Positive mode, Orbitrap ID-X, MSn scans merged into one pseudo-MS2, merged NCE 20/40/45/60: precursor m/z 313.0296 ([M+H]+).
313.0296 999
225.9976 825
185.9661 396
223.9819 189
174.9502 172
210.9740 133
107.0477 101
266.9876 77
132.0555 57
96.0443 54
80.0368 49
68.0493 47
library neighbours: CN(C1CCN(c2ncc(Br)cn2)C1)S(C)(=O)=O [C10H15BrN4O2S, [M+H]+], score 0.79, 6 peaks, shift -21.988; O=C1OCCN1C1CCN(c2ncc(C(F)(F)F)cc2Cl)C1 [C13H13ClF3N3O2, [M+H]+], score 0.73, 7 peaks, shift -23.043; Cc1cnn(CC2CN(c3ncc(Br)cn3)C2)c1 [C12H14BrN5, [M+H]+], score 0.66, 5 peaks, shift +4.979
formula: C11H13BrN4O2
precursor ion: C11H14BrN4O2+
fragments: 266.9876 C9H8BrN4O+, 225.9976 C8H9BrN3+, 223.9819 C8H7BrN3+, 185.9661 C5H5BrN3+, 107.0477 C5H5N3+
smiles: O=C1OCCN1C1CCN(c2ncc(Br)cn2)C1
